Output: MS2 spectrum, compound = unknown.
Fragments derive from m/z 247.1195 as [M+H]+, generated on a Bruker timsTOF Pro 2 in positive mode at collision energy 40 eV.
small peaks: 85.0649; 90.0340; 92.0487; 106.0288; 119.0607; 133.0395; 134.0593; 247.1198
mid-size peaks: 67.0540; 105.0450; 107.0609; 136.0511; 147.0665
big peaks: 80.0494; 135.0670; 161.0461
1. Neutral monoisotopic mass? 246.1117
2. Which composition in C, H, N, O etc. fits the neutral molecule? C12H14N4O2
3. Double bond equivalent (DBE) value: 8
4. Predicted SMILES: O=C(Nc1ccc2[nH]nnc2c1)C1CCCOC1
5. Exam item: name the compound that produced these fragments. N-(1H-1,2,3-benzotriazol-5-yl)oxane-3-carboxamide
